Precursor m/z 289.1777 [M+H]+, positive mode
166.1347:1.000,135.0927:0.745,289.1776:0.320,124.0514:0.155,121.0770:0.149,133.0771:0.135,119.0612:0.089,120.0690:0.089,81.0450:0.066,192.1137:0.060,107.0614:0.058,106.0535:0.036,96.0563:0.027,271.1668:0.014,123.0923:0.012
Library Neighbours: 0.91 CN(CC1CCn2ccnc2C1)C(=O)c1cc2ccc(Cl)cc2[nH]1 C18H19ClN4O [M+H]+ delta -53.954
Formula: C14H20N6O
Fragments: 166.1347 C9H16N3+, 135.0927 C8H11N2+, 133.0771 C8H9N2+, 124.0514 C5H6N3O+, 121.0770 C7H9N2+
Groups: urea; imidazole; pyrazole
Smiles: CN(CC1CCn2ccnc2C1)C(=O)Nc1ccn(C)n1
Instrument: Bruker timsTOF Pro 2
Collision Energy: 20/40/60 eV combined
Ccs: 161.7
